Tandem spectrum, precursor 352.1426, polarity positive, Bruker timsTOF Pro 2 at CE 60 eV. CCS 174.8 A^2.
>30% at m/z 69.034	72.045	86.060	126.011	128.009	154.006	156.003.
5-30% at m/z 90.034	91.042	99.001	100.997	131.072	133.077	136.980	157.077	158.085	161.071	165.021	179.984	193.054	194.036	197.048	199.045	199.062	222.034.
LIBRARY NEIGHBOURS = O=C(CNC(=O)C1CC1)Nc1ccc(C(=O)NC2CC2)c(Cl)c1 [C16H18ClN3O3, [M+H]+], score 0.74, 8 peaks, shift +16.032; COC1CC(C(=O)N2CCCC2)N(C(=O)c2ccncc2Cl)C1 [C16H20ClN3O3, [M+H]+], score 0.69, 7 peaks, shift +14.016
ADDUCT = [M+H]+
FORMULA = C17H22ClN3O3
SMILES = N(C(=O)CCCNC(=O)C1CC1)c1ccc(Cl)c(C(=O)N(C)C)c1
